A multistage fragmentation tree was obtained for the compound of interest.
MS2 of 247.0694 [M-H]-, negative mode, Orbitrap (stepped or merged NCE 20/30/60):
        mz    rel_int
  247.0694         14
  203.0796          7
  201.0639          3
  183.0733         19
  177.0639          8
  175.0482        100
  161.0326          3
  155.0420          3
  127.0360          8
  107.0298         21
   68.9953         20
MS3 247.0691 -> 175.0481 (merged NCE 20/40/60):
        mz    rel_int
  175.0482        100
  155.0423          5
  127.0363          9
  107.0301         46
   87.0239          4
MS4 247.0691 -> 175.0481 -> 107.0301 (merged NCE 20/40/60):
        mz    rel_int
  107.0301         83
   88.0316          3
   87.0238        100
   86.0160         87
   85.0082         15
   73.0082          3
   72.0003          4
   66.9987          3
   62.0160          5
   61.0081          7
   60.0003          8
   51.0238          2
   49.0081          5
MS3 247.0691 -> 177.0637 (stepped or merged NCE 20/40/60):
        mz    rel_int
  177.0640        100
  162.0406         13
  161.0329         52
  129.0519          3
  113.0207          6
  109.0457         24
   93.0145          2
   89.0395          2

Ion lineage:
C10H10F3N2O2- -(C3H4O2)-> C7H6F3N2-
C10H10F3N2O2- -(C3H2O2)-> C7H8F3N2-
FORMULA	C10H11F3N2O2
SMILES	CC(C(=O)O)n1nc(C(F)(F)F)cc1C1CC1
